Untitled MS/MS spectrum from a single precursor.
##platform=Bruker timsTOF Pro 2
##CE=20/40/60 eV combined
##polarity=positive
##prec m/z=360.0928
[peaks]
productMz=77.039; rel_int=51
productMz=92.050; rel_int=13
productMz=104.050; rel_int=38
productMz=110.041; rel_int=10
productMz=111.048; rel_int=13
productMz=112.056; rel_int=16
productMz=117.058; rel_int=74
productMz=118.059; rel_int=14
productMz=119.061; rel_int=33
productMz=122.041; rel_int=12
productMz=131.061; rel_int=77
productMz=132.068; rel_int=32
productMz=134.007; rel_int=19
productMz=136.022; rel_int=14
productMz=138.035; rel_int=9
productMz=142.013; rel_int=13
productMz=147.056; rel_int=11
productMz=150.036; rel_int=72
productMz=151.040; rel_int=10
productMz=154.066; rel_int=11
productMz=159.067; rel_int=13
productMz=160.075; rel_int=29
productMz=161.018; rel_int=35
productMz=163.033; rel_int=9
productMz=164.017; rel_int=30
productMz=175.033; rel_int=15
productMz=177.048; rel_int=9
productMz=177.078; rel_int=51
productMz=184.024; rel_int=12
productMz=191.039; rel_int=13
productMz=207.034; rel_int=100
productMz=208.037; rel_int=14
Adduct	[M+H]+
Formula	C16H14FN5O2S
Smiles	S(=O)(CC(=O)Nc1cccc(F)c1)Cc1nnnn1-c1ccccc1
Name	N-(3-fluorophenyl)-2-[(1-phenyl-1H-1,2,3,4-tetrazol-5-yl)methanesulfinyl]acetamide
